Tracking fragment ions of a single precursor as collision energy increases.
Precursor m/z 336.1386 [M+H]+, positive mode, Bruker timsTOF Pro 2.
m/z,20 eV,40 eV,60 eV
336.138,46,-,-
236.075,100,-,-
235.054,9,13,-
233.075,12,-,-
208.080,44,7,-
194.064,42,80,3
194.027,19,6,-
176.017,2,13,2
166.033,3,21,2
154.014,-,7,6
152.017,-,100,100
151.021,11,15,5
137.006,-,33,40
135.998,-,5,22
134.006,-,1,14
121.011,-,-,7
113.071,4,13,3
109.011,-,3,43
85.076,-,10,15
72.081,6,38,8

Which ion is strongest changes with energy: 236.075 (C12H14NO2S+) at the low end, 152.017 (C7H6NOS+) at the high end.
FRAGMENTS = 236.075 C12H14NO2S+, 235.054 C11H11N2O2S+, 233.075 C12H13N2OS+, 208.080 C11H14NOS+, 194.064 C10H12NOS+, 194.027 C9H8NO2S+, 176.017 C9H6NOS+, 166.033 C8H8NOS+
FORMULA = C16H21N3O3S
SMILES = C1C(=O)NCCN1C(=O)c1ccccc1SCC(=O)NC(C)C
